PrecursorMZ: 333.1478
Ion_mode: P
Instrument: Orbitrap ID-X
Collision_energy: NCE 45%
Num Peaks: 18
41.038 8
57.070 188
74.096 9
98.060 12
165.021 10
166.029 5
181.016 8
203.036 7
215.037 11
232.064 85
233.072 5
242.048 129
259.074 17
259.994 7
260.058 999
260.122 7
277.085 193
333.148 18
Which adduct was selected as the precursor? [M+H]+
Assigned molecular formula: C17H21ClN4O
Which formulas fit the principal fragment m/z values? 277.085 C13H14ClN4O+; 260.058 C13H11ClN3O+; 57.070 C4H9+
Losses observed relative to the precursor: C4H8 (butene) to 277.085
Diagnostic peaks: 57.070 = butyl cation
Structure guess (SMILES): CC(C)(C)NC(=O)C1CCN(c2cnc3cc(Cl)ccc3n2)C1
